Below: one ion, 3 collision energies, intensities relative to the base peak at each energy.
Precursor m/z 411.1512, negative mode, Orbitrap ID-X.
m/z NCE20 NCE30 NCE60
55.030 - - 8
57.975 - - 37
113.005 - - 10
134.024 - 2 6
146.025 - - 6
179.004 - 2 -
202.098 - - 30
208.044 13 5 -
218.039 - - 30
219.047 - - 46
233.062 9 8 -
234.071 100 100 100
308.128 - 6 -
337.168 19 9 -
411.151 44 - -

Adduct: [M-H]-
Formula: C21H24N4O3S
Name: N-(4-ethoxyphenyl)-2-{[5-(4-methoxybenzyl)-4-methyl-4H-1,2,4-triazol-3-yl]sulfanyl}acetamide
Smiles: CCOc1ccc(NC(=O)CSc2nnc(Cc3ccc(OC)cc3)n2C)cc1
